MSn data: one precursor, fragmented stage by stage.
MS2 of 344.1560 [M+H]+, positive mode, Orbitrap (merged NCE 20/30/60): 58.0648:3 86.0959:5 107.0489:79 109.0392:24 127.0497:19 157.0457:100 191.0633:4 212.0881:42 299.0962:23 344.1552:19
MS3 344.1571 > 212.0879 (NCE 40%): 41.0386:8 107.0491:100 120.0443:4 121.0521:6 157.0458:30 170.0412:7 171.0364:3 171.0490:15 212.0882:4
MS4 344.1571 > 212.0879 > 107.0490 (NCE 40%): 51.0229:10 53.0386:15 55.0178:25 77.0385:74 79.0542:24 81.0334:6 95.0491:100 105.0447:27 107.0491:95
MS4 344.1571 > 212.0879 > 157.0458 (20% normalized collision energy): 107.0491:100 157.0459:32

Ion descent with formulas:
C19H20F2N3O+ -(C8H8N2)-> C11H12F2NO+ -(C4H5F2N)-> C7H7O+
C19H20F2N3O+ -(C8H8N2)-> C11H12F2NO+ -(C3H5N)-> C8H7F2O+
formula	C19H19F2N3O
smiles	c12ccccc1nc(C)n2C1CN(Cc2ccc(OC(F)F)cc2)C1
